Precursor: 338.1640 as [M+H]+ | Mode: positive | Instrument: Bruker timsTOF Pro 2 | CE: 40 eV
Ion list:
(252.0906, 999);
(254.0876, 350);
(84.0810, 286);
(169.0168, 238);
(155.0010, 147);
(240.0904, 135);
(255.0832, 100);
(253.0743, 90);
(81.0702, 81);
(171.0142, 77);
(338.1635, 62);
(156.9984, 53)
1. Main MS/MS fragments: 252.0906 C12H15ClN3O+, 169.0168 C7H6ClN2O+, 84.0810 C5H10N+
2. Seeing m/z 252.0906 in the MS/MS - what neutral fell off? C5H10O
3. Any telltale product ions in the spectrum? 84.0810 = tetrahydropyridinium (piperidine type)
4. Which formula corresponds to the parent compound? C17H24ClN3O2
5. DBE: 7
6. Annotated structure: O=C(c1cnc(NCCC2CCCO2)c(Cl)c1)N1CCCCC1
